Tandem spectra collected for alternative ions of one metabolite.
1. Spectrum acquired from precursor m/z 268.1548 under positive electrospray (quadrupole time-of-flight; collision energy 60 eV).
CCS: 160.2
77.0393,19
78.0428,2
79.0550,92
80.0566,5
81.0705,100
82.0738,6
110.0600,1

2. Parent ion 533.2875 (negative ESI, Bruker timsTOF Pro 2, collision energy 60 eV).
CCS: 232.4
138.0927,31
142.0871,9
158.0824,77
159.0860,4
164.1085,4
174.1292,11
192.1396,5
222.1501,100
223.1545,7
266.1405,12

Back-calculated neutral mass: 267.1475 from 268.1548 as [M+H]+, 267.1474 from 533.2875 as [2M-H]-.
Formula: C14H21NO4
Key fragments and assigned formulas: from the [2M-H]- precursor, 266.1405 C14H20NO4-, 222.1501 C13H20NO2-, 174.1292 C12H16N-, 158.0824 C7H12NO3-, 138.0927 C8H12NO-
SMILES: O=C(O)CN(C(=O)C1CC=CCC1)C1CCOCC1
